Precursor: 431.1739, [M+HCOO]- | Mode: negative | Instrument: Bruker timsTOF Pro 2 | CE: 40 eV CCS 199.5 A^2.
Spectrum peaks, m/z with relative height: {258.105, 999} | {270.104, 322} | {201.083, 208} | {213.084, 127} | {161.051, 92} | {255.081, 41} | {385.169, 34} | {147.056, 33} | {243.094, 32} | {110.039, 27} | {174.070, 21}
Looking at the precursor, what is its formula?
C21H24FN4O5-
Can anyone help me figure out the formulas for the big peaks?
258.105 C14H13FN3O-, 213.084 C13H10FN2-, 201.083 C12H10FN2-
Interpret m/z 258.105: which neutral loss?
C7H11NO4
Deduce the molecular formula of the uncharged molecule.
C20H23FN4O3
Notes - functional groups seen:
amide, lactam, benzene ring, pyrazole, aryl fluoride
Elucidated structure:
CN1C(=O)CC(CNC(=O)C2CCCO2)C1c1cnn(-c2ccc(F)cc2)c1
